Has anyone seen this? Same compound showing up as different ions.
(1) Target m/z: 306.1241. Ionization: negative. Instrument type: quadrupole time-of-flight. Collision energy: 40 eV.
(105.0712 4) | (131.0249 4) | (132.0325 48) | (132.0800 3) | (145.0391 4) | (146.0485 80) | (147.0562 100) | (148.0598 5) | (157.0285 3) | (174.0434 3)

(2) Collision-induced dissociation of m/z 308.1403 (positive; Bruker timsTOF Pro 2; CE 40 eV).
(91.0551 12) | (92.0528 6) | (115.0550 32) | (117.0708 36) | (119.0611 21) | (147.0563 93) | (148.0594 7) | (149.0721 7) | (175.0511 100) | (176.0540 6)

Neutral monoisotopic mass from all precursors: 307.1314 from 306.1241 as [M-H]-, 307.1330 from 308.1403 as [M+H]+.
{"formula": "C18H17N3O2", "fragments": "from the [M-H]- precursor, 147.0562 C8H7N2O-, 146.0485 C8H6N2O-, 132.0325 C7H4N2O-, 131.0249 C7H3N2O-, 105.0712 C8H9-", "smiles": "Cn1c(=O)[nH]c2ccc(C(=O)NCC3Cc4ccccc43)cc21"}
